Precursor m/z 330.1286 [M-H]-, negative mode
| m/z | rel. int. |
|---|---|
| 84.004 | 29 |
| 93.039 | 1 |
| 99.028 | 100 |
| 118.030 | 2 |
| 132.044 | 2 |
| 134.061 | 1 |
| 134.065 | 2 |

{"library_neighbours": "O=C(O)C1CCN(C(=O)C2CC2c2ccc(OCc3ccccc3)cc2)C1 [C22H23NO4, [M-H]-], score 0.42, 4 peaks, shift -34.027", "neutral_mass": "331.1354", "formula": "C17H21N3O2S", "groups": "amide, phenol, aniline nitrogen, benzene ring, piperazine, thiazole", "smiles": "CC(C)c1ncsc1C(=O)N1CCN(c2ccccc2O)CC1", "instrument": "Bruker timsTOF Pro 2", "collision_energy": "60 eV", "ccs": "182.0"}
